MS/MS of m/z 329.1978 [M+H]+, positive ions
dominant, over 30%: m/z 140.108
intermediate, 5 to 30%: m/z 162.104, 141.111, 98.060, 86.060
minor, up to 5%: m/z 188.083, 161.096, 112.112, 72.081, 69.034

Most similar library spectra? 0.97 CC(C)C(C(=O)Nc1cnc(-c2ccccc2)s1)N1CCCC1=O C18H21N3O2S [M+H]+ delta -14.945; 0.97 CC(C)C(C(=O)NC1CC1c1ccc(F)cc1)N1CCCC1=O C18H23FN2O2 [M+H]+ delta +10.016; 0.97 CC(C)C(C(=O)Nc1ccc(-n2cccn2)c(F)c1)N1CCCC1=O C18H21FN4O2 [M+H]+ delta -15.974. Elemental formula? C18H24N4O2. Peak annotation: 162.104 C9H12N3+; 140.108 C8H14NO+; 98.060 C5H8NO+; 86.060 C4H8NO+. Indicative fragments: 72.081 = valine immonium. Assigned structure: Cc1nc2cc(NC(=O)C(C(C)C)N3CCCC3=O)ccc2n1C. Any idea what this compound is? N-(1,2-dimethyl-1H-1,3-benzodiazol-5-yl)-3-methyl-2-(2-oxopyrrolidin-1-yl)butanamide. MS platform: Bruker timsTOF Pro 2. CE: 40 eV. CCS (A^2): 187.1.
